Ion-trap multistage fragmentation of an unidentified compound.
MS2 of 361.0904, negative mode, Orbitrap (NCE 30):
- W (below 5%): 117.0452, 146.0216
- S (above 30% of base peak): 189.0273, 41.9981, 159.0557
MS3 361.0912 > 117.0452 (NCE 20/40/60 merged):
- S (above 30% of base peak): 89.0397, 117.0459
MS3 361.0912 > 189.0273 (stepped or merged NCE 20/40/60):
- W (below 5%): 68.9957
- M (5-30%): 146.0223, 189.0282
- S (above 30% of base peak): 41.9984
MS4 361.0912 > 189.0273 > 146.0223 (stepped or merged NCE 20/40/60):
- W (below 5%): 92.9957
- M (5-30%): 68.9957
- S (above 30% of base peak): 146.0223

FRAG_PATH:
C17H12F3N4O2- -(C10H7F3N2O2)-> C7H5N2-
Adduct:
[M-H]-
From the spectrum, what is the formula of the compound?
C17H13F3N4O2
SMILES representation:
O=C(NCCc1nnc(-c2ccccc2)o1)c1ccnc(C(F)(F)F)c1
